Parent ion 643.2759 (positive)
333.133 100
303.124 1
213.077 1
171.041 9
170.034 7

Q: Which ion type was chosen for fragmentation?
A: [2M+Na]+
Q: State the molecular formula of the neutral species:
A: C17H18N4O2
Q: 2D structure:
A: O=c1cc(CN2CCOC(c3ccccc3)C2)[nH]c2ccnn12
Q: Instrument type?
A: Bruker timsTOF Pro 2
Q: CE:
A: 60 eV
Q: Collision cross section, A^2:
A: 282.1
